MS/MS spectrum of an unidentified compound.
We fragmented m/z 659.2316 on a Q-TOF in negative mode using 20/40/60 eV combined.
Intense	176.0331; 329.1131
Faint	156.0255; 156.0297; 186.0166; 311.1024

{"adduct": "[2M-H]-", "formula": "C15H17F3N2O3", "smiles": "CC(NC(=O)C1CCC1)C(=O)Nc1cc(C(F)(F)F)ccc1O"}
